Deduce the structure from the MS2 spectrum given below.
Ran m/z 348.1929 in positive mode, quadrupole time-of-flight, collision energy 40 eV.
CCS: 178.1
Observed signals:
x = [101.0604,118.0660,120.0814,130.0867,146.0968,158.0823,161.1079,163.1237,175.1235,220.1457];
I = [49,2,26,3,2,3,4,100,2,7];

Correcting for [M+H]+, the parent compound comes out at 348.1929 - 1.0073 = 347.1856 Da.
Accurate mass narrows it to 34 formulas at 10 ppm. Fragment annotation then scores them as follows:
C18H25N3O4 +3.2 ppm, 100%
C12H26N7O3P +6.2 ppm, 100%
C11H22FN9O3 +7.7 ppm, 100%
Equal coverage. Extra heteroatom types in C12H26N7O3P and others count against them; C18H25N3O4 stands (+3.2 ppm, RDBE 8).
Proposed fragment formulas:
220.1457 C12H18N3O+, loss of C6H8O3
163.1237 C10H15N2+, loss of C8H11NO4
161.1079 C10H13N2+, loss of C8H13NO4
120.0814 C8H10N+, loss of C10H16N2O4
101.0604 C5H9O2+, loss of C13H17N3O2
Here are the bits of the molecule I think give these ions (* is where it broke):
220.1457 *NCC(=O)N1CCN(c2ccccc2)CC1
163.1237 *N1CCN(c2ccccc2)CC1
161.1079 *N1CCN(c2ccccc2)CC1
101.0604 *C1OCCOC1C
The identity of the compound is c1cccc(N2CCN(C(=O)CNC(=O)C3OCCOC3C)CC2)c1, formula C18H25N3O4.
